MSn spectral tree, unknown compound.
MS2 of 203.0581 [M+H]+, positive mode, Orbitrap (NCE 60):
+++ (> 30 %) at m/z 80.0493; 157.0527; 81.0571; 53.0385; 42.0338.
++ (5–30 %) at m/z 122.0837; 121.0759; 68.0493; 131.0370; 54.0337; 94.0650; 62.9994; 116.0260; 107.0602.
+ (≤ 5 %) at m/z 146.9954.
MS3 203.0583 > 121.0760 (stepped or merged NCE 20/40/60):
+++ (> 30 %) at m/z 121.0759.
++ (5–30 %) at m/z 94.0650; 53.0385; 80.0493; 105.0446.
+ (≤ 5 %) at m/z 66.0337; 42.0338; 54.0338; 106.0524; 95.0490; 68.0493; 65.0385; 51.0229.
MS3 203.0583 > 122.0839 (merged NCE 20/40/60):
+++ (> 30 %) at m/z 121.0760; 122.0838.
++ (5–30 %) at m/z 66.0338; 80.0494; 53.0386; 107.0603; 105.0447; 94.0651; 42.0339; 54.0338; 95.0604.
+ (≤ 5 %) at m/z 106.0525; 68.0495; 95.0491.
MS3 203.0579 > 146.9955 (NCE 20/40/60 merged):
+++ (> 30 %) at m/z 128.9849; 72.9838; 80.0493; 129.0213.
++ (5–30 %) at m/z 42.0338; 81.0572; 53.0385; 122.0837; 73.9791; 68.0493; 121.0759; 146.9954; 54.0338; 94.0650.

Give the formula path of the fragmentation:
C8H12ClN2O2+ -(CH3ClO2)-> C7H9N2+
C8H12ClN2O2+ -(CH2ClO2)-> C7H10N2+
C8H12ClN2O2+ -(C4H8)-> C4H4ClN2O2+
Question: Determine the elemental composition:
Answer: C8H11ClN2O2
Question: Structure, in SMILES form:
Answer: Cc1nn(C(C)C(=O)O)c(C)c1Cl
